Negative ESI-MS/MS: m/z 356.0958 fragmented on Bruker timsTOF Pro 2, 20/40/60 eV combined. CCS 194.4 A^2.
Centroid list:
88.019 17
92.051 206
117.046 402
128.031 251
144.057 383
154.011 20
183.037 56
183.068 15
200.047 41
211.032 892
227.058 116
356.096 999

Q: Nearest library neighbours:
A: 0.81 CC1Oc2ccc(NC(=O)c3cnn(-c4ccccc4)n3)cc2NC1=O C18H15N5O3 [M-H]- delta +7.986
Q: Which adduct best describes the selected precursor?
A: [M-H]-
Q: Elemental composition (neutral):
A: C17H13F2N5O2
Q: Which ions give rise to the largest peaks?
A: 227.058 C11H7N4O2-, 211.032 C9H5F2N2O2-, 183.037 C8H5F2N2O-, 144.057 C8H6N3-, 128.031 C6H4F2N-, 92.051 C6H6N-
Q: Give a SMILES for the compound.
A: O=C(CNC(=O)c1cnn(-c2ccccc2)n1)Nc1ccc(F)c(F)c1
